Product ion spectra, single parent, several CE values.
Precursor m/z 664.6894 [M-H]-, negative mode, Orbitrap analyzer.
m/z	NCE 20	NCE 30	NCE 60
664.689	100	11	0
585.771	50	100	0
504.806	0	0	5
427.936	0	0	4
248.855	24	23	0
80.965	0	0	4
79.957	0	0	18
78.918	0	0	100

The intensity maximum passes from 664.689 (C19H9Br4O5S-) at low energy to 78.918 (Br-) at high energy.
Q: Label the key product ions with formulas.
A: 585.771 C19H9Br3O5S-; 248.855 C6H3Br2O-; 79.957 O3S-; 78.918 Br-
Q: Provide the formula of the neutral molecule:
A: C19H10Br4O5S
Q: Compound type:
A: Benzofuranones
Q: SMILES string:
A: O=S1(=O)OC(c2cc(Br)c(O)c(Br)c2)(c2cc(Br)c(O)c(Br)c2)c2ccccc21
Q: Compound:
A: Bromophenol blue
